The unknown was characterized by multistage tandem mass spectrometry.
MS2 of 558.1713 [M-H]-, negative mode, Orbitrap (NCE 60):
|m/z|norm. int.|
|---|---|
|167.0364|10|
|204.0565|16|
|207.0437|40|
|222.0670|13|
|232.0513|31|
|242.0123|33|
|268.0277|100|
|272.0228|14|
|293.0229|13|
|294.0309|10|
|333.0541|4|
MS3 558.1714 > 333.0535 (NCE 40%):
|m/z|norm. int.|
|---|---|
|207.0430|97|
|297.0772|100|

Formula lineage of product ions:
C30H26ClFN5O3- -(C12H16FNO2)-> C18H10ClN4O-
formula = C30H27ClFN5O3
name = Epertinib
smiles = CC#CC(=NOCC1COCCN1)c1ccc2ncnc(Nc3ccc(OCc4cccc(F)c4)c(Cl)c3)c2c1
